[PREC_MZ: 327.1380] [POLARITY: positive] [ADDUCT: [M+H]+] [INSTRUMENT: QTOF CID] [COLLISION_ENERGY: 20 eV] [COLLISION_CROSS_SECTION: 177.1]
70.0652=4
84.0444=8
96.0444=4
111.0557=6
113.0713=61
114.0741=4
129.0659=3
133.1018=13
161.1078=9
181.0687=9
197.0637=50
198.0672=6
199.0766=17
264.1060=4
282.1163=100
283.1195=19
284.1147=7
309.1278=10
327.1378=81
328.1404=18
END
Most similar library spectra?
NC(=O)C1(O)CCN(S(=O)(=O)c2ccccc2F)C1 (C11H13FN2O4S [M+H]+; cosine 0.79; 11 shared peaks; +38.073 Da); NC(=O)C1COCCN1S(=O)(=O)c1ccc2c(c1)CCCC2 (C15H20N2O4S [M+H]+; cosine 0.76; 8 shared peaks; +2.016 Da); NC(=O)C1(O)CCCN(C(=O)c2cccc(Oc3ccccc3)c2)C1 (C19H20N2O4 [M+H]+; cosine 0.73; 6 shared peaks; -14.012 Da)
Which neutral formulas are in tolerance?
C15H22N2O4S (+2.1 ppm), C13H24F2N2OS2 (+2.8 ppm), C14H27ClO4S (-3.5 ppm), C11H21F2N4O3P (-3.7 ppm), C12H24Cl2N4O2 (+9.5 ppm); 53 CHNOPSFCl formulas within 10 ppm
Q: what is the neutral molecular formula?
C15H22N2O4S
Detected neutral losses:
H2O (water) to 309.1278; CH3NO (formamide (or NH3 + CO)) to 282.1163
Give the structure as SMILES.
CCC(C)c1ccc(S(=O)(=O)N2CCC(O)(C(N)=O)C2)cc1
What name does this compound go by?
1-[4-(butan-2-yl)benzenesulfonyl]-3-hydroxypyrrolidine-3-carboxamide
